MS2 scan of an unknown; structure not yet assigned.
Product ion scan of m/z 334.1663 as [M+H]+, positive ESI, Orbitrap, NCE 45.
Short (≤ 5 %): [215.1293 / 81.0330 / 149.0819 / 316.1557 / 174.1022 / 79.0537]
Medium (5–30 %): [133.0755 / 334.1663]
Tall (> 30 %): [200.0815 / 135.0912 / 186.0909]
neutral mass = 333.1590
precursor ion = C19H20N5O+
fragments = 316.1557 C19H18N5+; 200.0815 C11H10N3O+; 135.0912 C8H11N2+; 133.0755 C8H9N2+
formula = C19H19N5O
smiles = Cc1cc(NC(=O)c2ncnc3c2CCCC3)n(-c2ccccc2)n1
